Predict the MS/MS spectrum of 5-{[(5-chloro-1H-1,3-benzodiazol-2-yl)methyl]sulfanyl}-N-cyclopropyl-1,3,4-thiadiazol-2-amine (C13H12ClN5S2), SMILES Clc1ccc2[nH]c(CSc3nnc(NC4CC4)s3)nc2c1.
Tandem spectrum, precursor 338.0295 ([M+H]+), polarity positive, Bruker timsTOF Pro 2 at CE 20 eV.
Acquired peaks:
peak_mz:
142.044,165.022,174.016,196.994,304.043,305.050,338.030
Abund:
36,100,12,12,4,28,65
CCS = 178.2
